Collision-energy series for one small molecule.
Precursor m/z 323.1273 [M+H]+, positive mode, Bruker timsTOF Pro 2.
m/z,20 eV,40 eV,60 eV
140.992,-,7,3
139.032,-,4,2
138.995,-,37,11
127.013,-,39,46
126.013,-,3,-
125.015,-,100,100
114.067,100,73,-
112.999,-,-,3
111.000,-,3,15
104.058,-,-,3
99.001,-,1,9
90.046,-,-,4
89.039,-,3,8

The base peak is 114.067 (C4H8N3O+) when the collision energy is low and 125.015 (C7H6Cl+) when it is high.
fragments: 125.015 C7H6Cl+, 114.067 C4H8N3O+, 111.000 C6H4Cl+
formula: C15H19ClN4O2
smiles: Cc1nc(CNC(=O)NCC(C)(C)c2ccccc2Cl)no1
name: 1-[2-(2-chlorophenyl)-2-methylpropyl]-3-[(5-methyl-1,2,4-oxadiazol-3-yl)methyl]urea
